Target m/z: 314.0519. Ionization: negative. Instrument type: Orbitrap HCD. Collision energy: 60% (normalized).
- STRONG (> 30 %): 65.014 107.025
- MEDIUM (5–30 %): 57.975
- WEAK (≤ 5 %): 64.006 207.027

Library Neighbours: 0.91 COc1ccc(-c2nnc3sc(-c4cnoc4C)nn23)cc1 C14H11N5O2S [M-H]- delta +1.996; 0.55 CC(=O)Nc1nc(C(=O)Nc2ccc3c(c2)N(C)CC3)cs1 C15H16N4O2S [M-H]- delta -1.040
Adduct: [M-H]-
Formula: C14H10FN5OS
Rdbe: 12
Groups: benzene ring, aryl fluoride
Smiles: Cc1oncc1-c1nn2c(Cc3ccccc3F)nnc2s1
